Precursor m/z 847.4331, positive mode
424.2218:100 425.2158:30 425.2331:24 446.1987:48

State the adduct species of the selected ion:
[2M+H]+
Neutral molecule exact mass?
423.2134
What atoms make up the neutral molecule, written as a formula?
C22H28F3N3O2
Instrument:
Bruker timsTOF Pro 2
Collision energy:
40 eV
CCS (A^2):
277.8
